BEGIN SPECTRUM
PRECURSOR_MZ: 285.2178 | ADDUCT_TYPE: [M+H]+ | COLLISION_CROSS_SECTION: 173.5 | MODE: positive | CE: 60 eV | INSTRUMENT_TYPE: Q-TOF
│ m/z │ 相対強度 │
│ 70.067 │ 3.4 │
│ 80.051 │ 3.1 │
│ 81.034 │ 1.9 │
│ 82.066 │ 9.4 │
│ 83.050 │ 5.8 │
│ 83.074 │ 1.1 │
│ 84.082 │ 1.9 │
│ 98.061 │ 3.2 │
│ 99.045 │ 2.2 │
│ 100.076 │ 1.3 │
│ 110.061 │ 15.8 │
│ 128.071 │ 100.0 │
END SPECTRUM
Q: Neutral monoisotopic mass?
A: 284.2100
Q: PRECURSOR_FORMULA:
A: C15H29N2O3+
Q: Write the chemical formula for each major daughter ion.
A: 128.071 C6H10NO2+, 110.061 C6H8NO+, 83.050 C5H7O+, 82.066 C5H8N+, 70.067 C4H8N+
Q: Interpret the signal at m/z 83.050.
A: C5H7O+
Q: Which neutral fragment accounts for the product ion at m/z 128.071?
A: C9H19NO
Q: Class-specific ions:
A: 70.067 = pyrrolinium (proline/pyrrolidine immonium)
Q: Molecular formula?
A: C15H28N2O3
Q: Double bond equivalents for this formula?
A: 3
Q: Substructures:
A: carboxylic acid; amide; tertiary amine; pyrrolidine
Q: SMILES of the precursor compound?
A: CC(C)CN(CC(C)C)C(=O)CN1CCC(C(=O)O)C1
